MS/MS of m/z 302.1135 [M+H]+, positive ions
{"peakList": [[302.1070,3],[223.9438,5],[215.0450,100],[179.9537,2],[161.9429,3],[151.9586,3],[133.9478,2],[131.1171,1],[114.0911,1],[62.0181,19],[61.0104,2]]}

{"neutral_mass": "301.1060", "candidate_formulas": "C13H17F2N3OS (+0.6 ppm), C7H17ClFN7O3 (-1.1 ppm), C8H12F5N7 (-4.0 ppm), C10H15F4N3O3 (+4.2 ppm), C10H24ClN3OS2 (+4.3 ppm); 19 CHNOPSFCl formulas within 5 ppm", "formula": "C13H17F2N3OS", "smiles": "C1COCCN1CCNC(=S)Nc1cc(F)cc(F)c1", "instrument": "Orbitrap ID-X", "collision_energy": "NCE 30%"}
